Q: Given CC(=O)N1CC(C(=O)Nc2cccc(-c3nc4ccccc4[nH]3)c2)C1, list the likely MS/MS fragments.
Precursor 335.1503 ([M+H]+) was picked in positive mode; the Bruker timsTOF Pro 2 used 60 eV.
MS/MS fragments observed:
+++, > 30 % | 264.1141; 211.0937; 210.1032; 209.0958; 193.0770; 182.0847
++, 5–30 % | 262.0973; 244.0879; 236.1181; 236.0826; 222.1031; 221.0961; 208.0885; 192.0688; 181.0767; 92.0498
CCS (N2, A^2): 174.8
